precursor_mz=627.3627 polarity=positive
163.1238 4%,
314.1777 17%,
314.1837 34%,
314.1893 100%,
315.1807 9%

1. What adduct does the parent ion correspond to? [2M+H]+
2. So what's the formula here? C18H23N3O2
3. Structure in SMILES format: N(C)c1cc(C(=O)N2CCCC(COC)C2)c2ccccc2n1
4. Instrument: Bruker timsTOF Pro 2
5. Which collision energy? 20 eV
